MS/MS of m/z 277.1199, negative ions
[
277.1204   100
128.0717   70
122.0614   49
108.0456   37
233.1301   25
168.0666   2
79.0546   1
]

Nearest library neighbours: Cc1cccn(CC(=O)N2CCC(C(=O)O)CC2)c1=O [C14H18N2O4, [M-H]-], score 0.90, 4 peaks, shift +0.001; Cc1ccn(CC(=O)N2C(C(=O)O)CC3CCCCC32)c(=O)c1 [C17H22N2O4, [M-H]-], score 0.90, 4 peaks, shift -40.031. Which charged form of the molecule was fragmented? [M-H]-. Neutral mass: 278.1267. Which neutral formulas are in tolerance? C14H18N2O4 (+1.9 ppm), C7H15F5N6 (-2.4 ppm), C9H19ClN6O2 (+4.9 ppm), C14H21ClF2O (+8.2 ppm); 19 CHNOPSFCl formulas within 10 ppm. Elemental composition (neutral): C14H18N2O4. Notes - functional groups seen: carboxylic acid; amide; pyridine. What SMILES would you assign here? Cc1ccn(CC(=O)NC(CC2CC2)C(=O)O)c(=O)c1. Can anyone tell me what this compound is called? 3-cyclopropyl-2-[2-(4-methyl-2-oxo-1,2-dihydropyridin-1-yl)acetamido]propanoic acid. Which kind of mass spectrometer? Bruker timsTOF Pro 2. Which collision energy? 20 eV. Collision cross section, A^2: 171.7.
